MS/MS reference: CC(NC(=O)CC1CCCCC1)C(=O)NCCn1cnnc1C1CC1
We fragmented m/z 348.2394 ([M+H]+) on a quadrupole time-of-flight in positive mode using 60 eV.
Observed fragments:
strong (>30%): 97.1017 72.0451
medium (5-30%): 115.0872 98.0601
weak (<5%): 124.1116 110.0716 83.0862
